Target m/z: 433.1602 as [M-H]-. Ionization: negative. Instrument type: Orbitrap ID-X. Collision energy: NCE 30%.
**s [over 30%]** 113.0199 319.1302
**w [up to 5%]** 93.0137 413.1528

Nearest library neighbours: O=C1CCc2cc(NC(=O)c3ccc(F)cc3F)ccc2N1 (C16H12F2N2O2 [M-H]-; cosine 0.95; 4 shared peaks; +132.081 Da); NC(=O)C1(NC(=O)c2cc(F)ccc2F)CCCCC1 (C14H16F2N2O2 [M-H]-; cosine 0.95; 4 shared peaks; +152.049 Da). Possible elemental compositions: C17H34Cl2FN2O3P (+1.5 ppm), C23H20F2N6O (+1.9 ppm), C12H28FN6O8P (-3.6 ppm); 101 CHNOPSFCl formulas within 5 ppm. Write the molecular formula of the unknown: C23H20F2N6O. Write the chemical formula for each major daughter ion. 413.1528 C23H18FN6O-. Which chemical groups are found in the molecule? amide; aniline nitrogen; benzene ring; pyrazole; aryl fluoride. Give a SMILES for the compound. Cc1nn(-c2ccc(Nc3ccc(NC(=O)c4c(F)cccc4F)cc3)nn2)c(C)c1C.
